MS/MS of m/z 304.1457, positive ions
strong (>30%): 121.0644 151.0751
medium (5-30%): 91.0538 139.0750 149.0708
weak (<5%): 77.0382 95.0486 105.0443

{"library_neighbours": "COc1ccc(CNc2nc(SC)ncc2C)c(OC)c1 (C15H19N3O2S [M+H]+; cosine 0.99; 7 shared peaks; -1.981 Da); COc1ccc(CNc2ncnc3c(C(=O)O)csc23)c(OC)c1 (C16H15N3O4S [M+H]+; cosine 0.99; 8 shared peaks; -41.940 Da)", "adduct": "[M+H]+", "candidate_formulas": "C16H18FN3O2 (+0.4 ppm), C11H21F4N3S (-2.7 ppm), C10H24Cl2FN5 (-2.8 ppm), C19H17N3O (+4.2 ppm), C11H18F5N3O (+4.7 ppm); 14 CHNOPSFCl formulas within 5 ppm", "formula": "C16H18FN3O2", "fragments": "151.0751 C9H11O2+; 139.0750 C8H11O2+; 121.0644 C8H9O+; 95.0486 C6H7O+; 91.0538 C7H7+; 77.0382 C6H5+", "rdbe": "9", "groups": "methoxy; benzene ring; pyrimidine; aryl fluoride", "smiles": "COc1ccc(CNc2ncnc(C3CC3)c2F)c(OC)c1", "instrument": "Orbitrap ID-X", "collision_energy": "NCE 60%"}
